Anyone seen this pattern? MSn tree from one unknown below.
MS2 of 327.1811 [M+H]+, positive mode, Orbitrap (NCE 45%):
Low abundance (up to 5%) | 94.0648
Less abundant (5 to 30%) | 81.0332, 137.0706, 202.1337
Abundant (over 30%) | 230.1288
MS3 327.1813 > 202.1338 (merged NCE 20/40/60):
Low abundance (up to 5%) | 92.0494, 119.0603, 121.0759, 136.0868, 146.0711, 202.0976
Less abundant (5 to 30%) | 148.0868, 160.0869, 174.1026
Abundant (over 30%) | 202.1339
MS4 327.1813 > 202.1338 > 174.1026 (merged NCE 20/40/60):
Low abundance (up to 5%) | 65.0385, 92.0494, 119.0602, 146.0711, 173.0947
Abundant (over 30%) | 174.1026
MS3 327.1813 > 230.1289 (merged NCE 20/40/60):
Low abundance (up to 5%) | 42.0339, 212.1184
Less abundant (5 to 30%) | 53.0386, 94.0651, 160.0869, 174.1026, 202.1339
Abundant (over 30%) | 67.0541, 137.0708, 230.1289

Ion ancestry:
C18H23N4O2+ -(C6H7NO2)-> C12H16N3+ -(C2H4)-> C10H12N3+
C18H23N4O2+ -(C5H7NO)-> C13H16N3O+
Q: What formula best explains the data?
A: C18H22N4O2
Q: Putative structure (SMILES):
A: O=C(NCc1ccco1)C1CCCN(c2cc3c(nn2)CCC3)C1
